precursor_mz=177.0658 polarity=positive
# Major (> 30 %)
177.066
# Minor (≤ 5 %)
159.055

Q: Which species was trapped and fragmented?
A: [M+H]+
Q: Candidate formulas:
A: C9H8N2O2 (-0.3 ppm), C4H9ClN6 (+4.6 ppm)
Q: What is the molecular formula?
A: C9H8N2O2
Q: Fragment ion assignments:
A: 159.055 C9H7N2O+
Q: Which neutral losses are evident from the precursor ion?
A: H2O (water) to 159.055
Q: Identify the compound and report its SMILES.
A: Cn1cnc2c(C(=O)O)cccc21
Q: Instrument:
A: Orbitrap ID-X
Q: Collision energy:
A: NCE 20%
